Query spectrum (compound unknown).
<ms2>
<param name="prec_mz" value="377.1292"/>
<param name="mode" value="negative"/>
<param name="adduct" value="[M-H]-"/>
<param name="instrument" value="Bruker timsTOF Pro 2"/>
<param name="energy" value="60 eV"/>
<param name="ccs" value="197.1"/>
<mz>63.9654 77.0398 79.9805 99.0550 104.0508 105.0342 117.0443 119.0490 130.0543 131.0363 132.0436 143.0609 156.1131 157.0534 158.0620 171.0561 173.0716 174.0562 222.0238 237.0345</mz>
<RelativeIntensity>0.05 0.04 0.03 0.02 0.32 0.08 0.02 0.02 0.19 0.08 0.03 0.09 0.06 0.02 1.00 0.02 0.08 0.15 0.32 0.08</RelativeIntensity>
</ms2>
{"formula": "C17H22N4O4S", "name": "4-(2-methyl-1,3-oxazol-4-yl)-N-[3-(3-oxopiperazin-1-yl)propyl]benzene-1-sulfonamide", "smiles": "C1CNC(=O)CN1CCCNS(=O)(=O)c1ccc(-c2coc(C)n2)cc1"}
